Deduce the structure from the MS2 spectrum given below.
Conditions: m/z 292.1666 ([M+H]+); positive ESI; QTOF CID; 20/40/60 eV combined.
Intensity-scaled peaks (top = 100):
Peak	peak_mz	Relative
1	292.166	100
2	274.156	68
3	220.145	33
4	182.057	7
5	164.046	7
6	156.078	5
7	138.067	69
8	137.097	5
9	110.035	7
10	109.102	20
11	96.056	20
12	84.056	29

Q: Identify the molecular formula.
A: C15H21N3O3
Q: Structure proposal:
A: CC1CC2CC2CC1C(=O)Nc1ccn(CCC(=O)O)n1
